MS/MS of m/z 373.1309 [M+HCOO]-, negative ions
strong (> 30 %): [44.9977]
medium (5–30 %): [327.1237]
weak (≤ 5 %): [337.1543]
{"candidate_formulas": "C20H16N4O (+0.9 ppm), C9H18F6N4O2 (-2.1 ppm), C20H24S2 (+2.3 ppm), C8H19F2N8O2P (-2.9 ppm); 29 CHNOPSFCl formulas within 5 ppm", "formula": "C20H16N4O", "precursor_ion": "C21H17N4O3-", "fragments": "327.1237 C20H15N4O-", "rdbe": "15", "groups": "amide, benzene ring, imidazole", "smiles": "CNC(=O)c1ccc(-c2cnc3cnc(-c4ccccc4)cn23)cc1", "name": "AZ32", "instrument": "Orbitrap ID-X", "collision_energy": "15% (normalized)"}
